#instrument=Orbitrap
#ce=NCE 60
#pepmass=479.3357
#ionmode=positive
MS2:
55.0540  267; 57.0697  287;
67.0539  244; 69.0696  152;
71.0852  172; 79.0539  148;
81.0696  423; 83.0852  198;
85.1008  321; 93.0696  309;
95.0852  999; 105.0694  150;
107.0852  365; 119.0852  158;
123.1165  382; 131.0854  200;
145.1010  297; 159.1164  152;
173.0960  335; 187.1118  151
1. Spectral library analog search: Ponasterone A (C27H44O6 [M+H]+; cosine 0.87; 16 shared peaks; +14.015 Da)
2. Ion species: [M+H]+
3. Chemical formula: C28H46O6
4. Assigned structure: CC(C)C(C)CC(O)C(C)(O)C1CCC2(O)C3=CC(=O)C4CC(O)C(O)CC4(C)C3CCC12C
5. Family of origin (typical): Polyporaceae
